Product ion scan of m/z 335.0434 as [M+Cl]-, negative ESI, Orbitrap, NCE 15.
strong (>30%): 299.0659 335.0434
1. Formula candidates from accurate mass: C13H14F2N2O2S (-1.4 ppm), C11H8F4N6 (-2.2 ppm), C16H13FN2OS (+2.5 ppm), C14H18FO2PS (-3.1 ppm); 23 CHNOPSFCl formulas within 5 ppm
2. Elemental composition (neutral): C16H13FN2OS
3. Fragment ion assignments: 299.0659 C16H12FN2OS-
4. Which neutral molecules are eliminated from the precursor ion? ClH (hydrogen chloride) to 299.0659
5. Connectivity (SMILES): Cc1nc2ccc(NC(=O)Cc3ccc(F)cc3)cc2s1
